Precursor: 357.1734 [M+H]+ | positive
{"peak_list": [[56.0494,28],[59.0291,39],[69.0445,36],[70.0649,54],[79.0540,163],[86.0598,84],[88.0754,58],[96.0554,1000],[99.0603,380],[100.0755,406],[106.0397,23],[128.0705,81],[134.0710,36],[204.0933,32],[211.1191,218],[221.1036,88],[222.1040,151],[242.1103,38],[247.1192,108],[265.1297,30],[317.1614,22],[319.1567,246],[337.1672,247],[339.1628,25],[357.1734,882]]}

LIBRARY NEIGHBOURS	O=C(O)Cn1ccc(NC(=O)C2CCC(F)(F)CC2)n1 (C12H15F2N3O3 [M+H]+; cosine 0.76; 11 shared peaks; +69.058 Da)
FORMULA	C16H22F2N4O3
NEUTRAL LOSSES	FH (hydrogen fluoride) to 337.1672
NAME	4,4-difluoro-N-{1-[2-(morpholin-4-yl)-2-oxoethyl]-1H-pyrazol-3-yl}cyclohexane-1-carboxamide
SMILES	O=C(Nc1ccn(CC(=O)N2CCOCC2)n1)C1CCC(F)(F)CC1
INSTRUMENT	Orbitrap ID-X, MSn scans merged into one pseudo-MS2
COLLISION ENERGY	stepped or merged NCE 20/30/40/45/60
